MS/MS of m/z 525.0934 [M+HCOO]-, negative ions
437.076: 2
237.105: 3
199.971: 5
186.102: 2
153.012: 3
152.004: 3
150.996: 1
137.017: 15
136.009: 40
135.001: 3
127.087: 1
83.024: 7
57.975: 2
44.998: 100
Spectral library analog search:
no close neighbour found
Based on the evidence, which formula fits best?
C20H24N4O4S3
Q: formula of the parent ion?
C21H25N4O6S3-
The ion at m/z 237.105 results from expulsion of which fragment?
C9H8N2O5S2
Molecular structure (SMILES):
C1CC(C(=O)NCCc2cccs2)CCN1S(=O)(=O)c1cc(-c2noc(C)n2)sc1C
Which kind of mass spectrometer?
Orbitrap ID-X
Collision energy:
60% (normalized)
